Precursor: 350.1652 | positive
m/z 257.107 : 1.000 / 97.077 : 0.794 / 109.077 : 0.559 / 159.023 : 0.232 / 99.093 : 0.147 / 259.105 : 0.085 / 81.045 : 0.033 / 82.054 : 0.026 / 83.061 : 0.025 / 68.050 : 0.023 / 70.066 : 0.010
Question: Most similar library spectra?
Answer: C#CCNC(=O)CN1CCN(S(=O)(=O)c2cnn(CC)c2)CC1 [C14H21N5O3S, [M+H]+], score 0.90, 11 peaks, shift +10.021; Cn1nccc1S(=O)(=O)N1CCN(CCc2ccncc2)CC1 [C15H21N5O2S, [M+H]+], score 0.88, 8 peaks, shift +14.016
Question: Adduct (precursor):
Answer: [M+H]+
Question: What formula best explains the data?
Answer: C16H23N5O2S
Question: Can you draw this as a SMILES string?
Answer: CCn1cc(S(=O)(=O)N2CCN(CCc3ccncc3)CC2)cn1
Question: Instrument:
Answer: Bruker timsTOF Pro 2
Question: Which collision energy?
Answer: 40 eV
Question: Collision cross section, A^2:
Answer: 180.6
